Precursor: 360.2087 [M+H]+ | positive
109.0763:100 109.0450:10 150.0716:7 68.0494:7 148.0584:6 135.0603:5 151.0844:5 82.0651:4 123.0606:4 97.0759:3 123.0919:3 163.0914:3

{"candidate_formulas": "C12H28ClF2N7O (+0.6 ppm), C20H26FN3O2 (+1.4 ppm), C15H27ClFN7 (+3.8 ppm), C15H24F3N7 (-8.6 ppm), C19H34ClNOS (-9.9 ppm); 43 CHNOPSFCl formulas within 10 ppm", "formula": "C20H26FN3O2", "fragments": "150.0716 C9H9FN+; 135.0603 C9H8F+; 109.0763 C6H9N2+; 109.0450 C7H6F+; 68.0494 C4H6N+", "diagnostic_ions": "109.0450 = fluorobenzyl", "smiles": "Cc1nn(C)cc1CCC(=O)N1CCC(O)(Cc2ccccc2F)CC1", "instrument": "Bruker timsTOF Pro 2", "collision_energy": "60 eV", "ccs": "191.3"}
